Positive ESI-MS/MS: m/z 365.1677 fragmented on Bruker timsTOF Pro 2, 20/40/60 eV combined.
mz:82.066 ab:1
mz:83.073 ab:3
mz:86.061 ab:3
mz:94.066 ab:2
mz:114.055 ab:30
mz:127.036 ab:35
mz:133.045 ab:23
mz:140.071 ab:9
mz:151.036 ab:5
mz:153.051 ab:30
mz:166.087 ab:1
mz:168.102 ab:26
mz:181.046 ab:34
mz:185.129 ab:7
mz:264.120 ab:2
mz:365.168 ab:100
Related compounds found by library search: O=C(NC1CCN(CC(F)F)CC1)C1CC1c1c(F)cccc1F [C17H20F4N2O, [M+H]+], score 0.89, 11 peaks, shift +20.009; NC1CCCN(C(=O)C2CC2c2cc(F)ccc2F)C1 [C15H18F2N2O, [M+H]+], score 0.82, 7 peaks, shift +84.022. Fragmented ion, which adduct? [M+H]+. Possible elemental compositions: C19H22F2N2O3 (+1.6 ppm), C17H27F2O4P (-3.0 ppm), C12H27F2N2O6P (+8.1 ppm), C11H23F3N4O6 (+9.5 ppm); 76 CHNOPSFCl formulas within 10 ppm. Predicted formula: C19H22F2N2O3. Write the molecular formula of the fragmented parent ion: C19H23F2N2O3+. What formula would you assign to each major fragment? 185.129 C9H17N2O2+, 181.046 C10H7F2O+, 168.102 C9H14NO2+, 153.051 C9H7F2+, 140.071 C7H10NO2+, 133.045 C9H6F+, 127.036 C7H5F2+, 114.055 C5H8NO2+. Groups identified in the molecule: lactone, amide, tertiary amine, benzene ring, piperidine, aryl fluoride. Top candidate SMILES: C1(c2c(F)cccc2F)CC1C(=O)NC1CCN(C2CCOC2=O)CC1.
